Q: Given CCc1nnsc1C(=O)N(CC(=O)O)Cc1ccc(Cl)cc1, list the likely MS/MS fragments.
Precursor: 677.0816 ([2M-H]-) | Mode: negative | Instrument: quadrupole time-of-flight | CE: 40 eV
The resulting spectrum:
{85.0120:66 138.0107:135 163.0533:22 220.0536:999 250.0619:21}
CCS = 249.4
